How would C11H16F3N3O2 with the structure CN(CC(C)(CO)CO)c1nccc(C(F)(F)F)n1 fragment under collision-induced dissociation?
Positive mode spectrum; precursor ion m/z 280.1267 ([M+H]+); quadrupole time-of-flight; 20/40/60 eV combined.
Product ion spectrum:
{"ions": [[169.0450, 88], [170.0527, 55], [178.0589, 64], [190.0591, 1000], [244.1061, 53], [262.1170, 660], [280.1273, 295]]}
